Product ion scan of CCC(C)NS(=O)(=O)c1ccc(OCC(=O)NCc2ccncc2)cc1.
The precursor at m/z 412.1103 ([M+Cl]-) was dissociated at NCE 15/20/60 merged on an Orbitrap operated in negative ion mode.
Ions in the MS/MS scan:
93.034 ... 453; 155.988 ... 173; 198.022 ... 316; 228.069 ... 326 (C10H14NO3S-); 376.133 ... 999 (C18H22N3O4S-); 412.110 ... 697
